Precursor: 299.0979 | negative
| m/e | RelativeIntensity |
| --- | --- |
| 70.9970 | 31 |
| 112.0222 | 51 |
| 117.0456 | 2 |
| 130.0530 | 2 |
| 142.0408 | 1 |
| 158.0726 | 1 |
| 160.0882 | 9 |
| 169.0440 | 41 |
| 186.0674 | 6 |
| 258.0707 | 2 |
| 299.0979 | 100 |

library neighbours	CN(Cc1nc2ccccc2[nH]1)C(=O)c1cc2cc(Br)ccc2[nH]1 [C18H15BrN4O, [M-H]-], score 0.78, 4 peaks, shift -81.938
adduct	[M-H]-
neutral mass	300.1045
candidate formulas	C11H19ClF2N2O3 (-0.2 ppm), C15H16N4OS (+2.3 ppm), C8H17FN4O7 (-9.8 ppm); 43 CHNOPSFCl formulas within 10 ppm
formula	C15H16N4OS
groups	amide; benzene ring; imidazole; thiazole
smiles	Cc1nc(C)c(C(=O)N(C)Cc2nc3ccccc3[nH]2)s1
instrument	Bruker timsTOF Pro 2
collision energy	20/40/60 eV combined
ccs	173.4
